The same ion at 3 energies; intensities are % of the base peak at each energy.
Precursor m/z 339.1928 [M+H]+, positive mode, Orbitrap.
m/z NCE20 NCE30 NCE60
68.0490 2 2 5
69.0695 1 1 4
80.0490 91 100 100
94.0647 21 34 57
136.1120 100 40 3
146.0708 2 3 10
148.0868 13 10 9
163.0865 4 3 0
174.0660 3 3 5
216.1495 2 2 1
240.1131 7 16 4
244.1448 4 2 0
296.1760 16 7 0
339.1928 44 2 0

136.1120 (C9H14N+) is most intense at low collision energy but is overtaken by 80.0490 (C5H6N+) at high collision energy.
Q: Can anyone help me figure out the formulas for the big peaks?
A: 136.1120 C9H14N+, 94.0647 C6H8N+, 80.0490 C5H6N+
Q: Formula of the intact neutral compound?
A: C18H22N6O
Q: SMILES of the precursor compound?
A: Cc1nnnn1-c1cccc(NC(=O)C(CC(C)C)n2cccc2)c1
